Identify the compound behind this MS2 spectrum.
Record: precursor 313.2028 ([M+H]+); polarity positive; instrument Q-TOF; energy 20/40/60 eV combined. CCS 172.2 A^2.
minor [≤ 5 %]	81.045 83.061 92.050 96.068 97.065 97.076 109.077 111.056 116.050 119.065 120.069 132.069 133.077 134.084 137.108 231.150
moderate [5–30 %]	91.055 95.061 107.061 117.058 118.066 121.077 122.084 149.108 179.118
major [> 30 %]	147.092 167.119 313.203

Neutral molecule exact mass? 312.1950. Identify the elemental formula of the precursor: C18H25N4O+. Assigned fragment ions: 179.118 C10H15N2O+; 167.119 C9H15N2O+; 147.092 C9H11N2+; 122.084 C7H10N2+; 118.066 C8H8N+. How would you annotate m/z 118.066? C8H8N+. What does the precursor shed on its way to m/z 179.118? C8H10N2. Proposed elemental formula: C18H24N4O. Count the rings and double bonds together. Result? 9. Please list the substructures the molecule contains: aniline nitrogen, pyridine, imidazole. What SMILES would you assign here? Cn1ccnc1C1OCCCC1CNc1cccc(C2CC2)n1.
